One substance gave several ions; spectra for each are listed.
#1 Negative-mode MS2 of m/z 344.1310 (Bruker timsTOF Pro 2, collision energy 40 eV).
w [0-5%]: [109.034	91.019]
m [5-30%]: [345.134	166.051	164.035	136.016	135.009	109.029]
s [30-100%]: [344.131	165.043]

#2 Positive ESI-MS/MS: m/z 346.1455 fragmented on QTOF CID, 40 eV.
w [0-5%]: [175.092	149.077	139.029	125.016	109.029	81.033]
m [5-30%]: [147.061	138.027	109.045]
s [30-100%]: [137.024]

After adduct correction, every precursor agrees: 345.1383 from 344.1310 as [M-H]-; 345.1382 from 346.1455 as [M+H]+.
formula: C19H20FNO4
fragments: from the [M-H]- precursor, 165.043 C8H7NO3-, 164.035 C8H6NO3-, 135.009 C7H3O3-, 109.029 C6H5O2-
smiles: O=C(NCC1(c2ccc(F)cc2)CCOCC1)c1ccc(O)cc1O
